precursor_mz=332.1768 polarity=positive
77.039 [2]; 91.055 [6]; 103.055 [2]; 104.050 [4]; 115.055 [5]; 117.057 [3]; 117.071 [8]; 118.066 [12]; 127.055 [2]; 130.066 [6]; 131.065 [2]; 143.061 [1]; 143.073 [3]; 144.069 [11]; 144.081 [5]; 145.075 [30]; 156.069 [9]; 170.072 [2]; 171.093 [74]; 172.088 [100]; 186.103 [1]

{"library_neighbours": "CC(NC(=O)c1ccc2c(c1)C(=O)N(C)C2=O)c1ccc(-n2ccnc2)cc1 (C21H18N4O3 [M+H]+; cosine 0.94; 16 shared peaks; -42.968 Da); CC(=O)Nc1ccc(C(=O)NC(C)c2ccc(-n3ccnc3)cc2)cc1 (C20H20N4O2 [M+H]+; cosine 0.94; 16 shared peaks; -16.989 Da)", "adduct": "[M+H]+", "formula": "C21H21N3O", "rdbe": "13", "smiles": "CC(NC(=O)c1ccc2c(c1)CCC2)c1ccc(-n2ccnc2)cc1", "instrument": "Bruker timsTOF Pro 2", "collision_energy": "60 eV", "ccs": "199.0"}
